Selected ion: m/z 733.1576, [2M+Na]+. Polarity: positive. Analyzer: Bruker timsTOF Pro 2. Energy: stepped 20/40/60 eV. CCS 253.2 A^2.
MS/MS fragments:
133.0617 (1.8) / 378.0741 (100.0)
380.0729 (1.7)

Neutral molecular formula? C14H17N3O6S
SMILES: COc1cc(S(=O)(=O)Nc2cc(C)n(C)n2)cc(C(=O)O)c1OC
